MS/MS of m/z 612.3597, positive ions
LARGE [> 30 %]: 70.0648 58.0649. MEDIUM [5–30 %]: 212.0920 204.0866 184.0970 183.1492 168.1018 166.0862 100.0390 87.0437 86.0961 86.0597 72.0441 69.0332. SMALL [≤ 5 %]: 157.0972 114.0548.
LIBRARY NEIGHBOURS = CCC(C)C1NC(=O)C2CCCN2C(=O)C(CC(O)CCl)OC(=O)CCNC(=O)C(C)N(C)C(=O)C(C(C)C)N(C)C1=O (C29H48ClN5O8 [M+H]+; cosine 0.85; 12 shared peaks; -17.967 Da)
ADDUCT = [M+H]+
FORMULA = C29H49N5O9
DIAGNOSTIC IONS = 86.0961 = leucine/isoleucine immonium, 70.0648 = pyrrolinium (proline/pyrrolidine immonium)
CLASS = Depsipeptides
SMILES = CCC(C)C1NC(=O)C2CCCN2C(=O)C(CC(O)CO)OC(=O)CCNC(=O)C(C)N(C)C(=O)C(C(C)C)N(C)C1=O
NAME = Destruxin Ed1
INSTRUMENT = Orbitrap ID-X
COLLISION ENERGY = NCE 60%
